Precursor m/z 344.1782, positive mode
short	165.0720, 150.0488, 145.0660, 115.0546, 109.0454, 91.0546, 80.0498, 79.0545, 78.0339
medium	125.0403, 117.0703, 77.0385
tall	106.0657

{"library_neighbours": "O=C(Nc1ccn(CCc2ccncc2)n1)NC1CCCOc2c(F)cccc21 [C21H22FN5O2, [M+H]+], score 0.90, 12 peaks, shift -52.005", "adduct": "[M+H]+", "formula": "C19H22FN3O2", "fragments": "117.0703 C9H9+, 106.0657 C7H8N+, 77.0385 C6H5+", "smiles": "CN(CCc1ccncc1)C(=O)NC1CCCOc2c(F)cccc21", "instrument": "Bruker timsTOF Pro 2", "collision_energy": "60 eV", "ccs": "171.4"}
